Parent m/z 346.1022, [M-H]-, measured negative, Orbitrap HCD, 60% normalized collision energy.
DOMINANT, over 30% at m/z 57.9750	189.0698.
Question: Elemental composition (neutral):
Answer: C20H17N3OS
Question: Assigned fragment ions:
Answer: 57.9750 CNS-
